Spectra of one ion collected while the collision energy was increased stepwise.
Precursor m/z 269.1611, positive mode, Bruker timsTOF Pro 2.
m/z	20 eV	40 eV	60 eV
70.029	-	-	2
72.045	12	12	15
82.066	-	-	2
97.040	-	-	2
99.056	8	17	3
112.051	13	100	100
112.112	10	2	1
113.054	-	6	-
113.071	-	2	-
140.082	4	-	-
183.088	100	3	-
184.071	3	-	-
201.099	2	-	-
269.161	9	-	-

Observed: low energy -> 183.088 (C7H11N4O2+) base peak; high energy -> 112.051 (C4H6N3O+) base peak.
ADDUCT	[M+H]+
FRAGMENTS	183.088 C7H11N4O2+; 112.112 C7H14N+; 112.051 C4H6N3O+; 72.045 C3H6NO+
FORMULA	C12H20N4O3
SMILES	CCC1(C)COCCN1C(=O)Cn1ncn(C)c1=O
